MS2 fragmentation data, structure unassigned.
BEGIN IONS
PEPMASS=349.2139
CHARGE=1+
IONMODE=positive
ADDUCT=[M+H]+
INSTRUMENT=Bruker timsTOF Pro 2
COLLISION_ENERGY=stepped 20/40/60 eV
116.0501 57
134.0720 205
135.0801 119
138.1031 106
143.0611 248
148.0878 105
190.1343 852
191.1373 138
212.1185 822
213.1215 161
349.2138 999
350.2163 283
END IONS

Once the [M+H]+ adduct is accounted for, M = 349.2139 - 1.0073 = 348.2066 Da.
Candidate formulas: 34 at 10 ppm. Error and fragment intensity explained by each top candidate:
C20H24N6 +1.1 ppm, 81%
C17H25FN6O -2.2 ppm, 81%
C17H28N6S -8.6 ppm, 81%
Coverage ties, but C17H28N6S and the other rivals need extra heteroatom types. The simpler C20H24N6 is right (+1.1 ppm; RDBE 12).
Annotated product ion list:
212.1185 C13H14N3+, loss of C7H11N3
190.1343 C11H16N3+, loss of C9H9N3
148.0878 C8H10N3+, loss of C12H15N3
143.0611 C9H7N2+, loss of C11H18N4
138.1031 C7H12N3+, loss of C13H13N3
135.0801 C7H9N3+, loss of C13H16N3
134.0720 C7H8N3+, loss of C13H17N3
Which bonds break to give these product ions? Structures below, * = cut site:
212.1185 *C1CCCN1c1ncnc2cccc(C)c12
190.1343 *CCCC(*)c1nnc2n1CCCCC2
148.0878 *C(*)c1nnc2n1CCCCC2
143.0611 *c1ncnc2cccc(C)c12
The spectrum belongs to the C20H24N6 compound Cc1cccc2ncnc(N3CCCC3c3nnc4n3CCCCC4)c12.
